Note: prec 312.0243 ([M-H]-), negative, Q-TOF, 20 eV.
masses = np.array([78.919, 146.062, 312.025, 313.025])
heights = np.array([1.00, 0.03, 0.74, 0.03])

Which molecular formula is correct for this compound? C13H16BrNO3. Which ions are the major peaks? 78.919 Br-. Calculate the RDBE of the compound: 6. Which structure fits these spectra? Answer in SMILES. N(CCC)(CC(=O)O)C(=O)c1cc(C)cc(Br)c1.
